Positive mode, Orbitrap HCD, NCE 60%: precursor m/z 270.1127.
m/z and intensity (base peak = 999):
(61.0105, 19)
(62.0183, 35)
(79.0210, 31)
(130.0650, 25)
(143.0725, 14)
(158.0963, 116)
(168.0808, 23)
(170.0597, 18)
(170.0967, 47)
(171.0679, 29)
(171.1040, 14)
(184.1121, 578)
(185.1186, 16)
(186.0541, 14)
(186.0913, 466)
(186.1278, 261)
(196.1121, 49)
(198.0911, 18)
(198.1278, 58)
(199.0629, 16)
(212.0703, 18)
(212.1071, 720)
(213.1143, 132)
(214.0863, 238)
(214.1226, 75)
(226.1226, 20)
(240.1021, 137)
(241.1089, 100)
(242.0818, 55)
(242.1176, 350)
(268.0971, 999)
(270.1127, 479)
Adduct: [M+H]+
Formula: C16H15NO3
Rdbe: 10
Smiles: O=Cc1cc2cc3c4c(c2oc1=O)CCCN4CCC3
